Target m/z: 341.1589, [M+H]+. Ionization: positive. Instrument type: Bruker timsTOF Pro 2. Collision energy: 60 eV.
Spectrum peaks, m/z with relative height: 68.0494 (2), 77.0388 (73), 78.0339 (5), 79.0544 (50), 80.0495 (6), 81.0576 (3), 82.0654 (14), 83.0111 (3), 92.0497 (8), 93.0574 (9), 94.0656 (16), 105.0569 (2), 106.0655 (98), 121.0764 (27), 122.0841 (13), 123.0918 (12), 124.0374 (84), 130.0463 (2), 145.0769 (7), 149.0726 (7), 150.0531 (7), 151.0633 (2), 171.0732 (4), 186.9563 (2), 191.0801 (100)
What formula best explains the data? C16H19F3N4O. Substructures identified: amide; pyridine; pyrazole; trifluoromethyl. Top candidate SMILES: Cc1cncc(CNC(=O)Cc2c(C)nn(CC(F)(F)F)c2C)c1.
